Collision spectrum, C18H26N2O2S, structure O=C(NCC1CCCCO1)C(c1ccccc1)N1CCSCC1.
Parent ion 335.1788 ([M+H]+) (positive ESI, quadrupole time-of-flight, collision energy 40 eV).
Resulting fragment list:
91.0556:8[C7H7+] 97.0656:6[C6H9O+] 114.0918:3[C6H12NO+] 136.0223:4 136.0766:5[C8H10NO+] 164.0541:26[C9H10NS+] 192.0845:100[C11H14NS+] 204.1395:37[C13H18NO+]
